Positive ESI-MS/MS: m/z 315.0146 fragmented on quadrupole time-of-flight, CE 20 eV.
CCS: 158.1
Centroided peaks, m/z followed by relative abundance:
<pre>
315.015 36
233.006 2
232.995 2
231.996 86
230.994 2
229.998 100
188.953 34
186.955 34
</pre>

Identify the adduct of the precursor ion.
[M+H-NH3]+
Enter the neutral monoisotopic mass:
331.0332
The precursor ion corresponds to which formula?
C12H13BrFN2O2+
Main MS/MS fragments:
229.998 C9H10BrFN+; 186.955 C7H5BrF+
Label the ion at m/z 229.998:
C9H10BrFN+
Single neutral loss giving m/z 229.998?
C3H3NO2
What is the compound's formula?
C12H15BrFN3O2
How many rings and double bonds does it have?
6
What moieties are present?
amide, imide, tertiary amine, urea, benzene ring, aryl fluoride, aryl bromide
Structure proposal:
CN(CCC(=O)NC(N)=O)Cc1cc(Br)ccc1F
